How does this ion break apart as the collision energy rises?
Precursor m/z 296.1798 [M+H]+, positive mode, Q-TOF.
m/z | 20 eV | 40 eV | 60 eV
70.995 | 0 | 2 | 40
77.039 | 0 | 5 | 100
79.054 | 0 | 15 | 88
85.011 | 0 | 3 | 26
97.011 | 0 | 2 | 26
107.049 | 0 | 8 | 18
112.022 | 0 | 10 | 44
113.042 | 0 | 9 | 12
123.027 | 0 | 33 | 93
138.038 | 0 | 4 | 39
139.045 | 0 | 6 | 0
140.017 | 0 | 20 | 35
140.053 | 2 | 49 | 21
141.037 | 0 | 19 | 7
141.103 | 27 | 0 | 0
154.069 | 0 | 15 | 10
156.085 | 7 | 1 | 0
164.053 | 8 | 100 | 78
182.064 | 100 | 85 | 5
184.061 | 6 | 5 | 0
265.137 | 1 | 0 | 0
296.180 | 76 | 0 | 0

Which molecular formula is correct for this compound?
C15H25N3OS
Top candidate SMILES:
CNCC1CCN(C(=O)c2sc(C)nc2CC(C)C)C1
Identity:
methyl({1-[2-methyl-4-(2-methylpropyl)-1,3-thiazole-5-carbonyl]pyrrolidin-3-yl}methyl)amine
